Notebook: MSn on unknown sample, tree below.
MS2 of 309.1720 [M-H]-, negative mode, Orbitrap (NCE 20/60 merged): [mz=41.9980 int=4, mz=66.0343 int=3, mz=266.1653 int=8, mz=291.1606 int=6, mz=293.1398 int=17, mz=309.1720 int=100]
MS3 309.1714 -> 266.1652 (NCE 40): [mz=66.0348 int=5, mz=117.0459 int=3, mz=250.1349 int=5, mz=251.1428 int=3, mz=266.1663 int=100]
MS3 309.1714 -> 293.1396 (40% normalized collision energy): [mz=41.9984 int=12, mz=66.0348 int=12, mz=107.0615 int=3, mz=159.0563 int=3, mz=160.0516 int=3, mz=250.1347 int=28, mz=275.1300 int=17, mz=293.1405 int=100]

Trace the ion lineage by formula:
C18H21N4O- -(CHNO)-> C17H20N3-
C18H21N4O- -(CH4)-> C17H17N4O-
Formula	C18H22N4O
Smiles	CC(C)(C)c1cc(Nc2ccc(C(N)=O)cc2)nc(C2CC2)n1
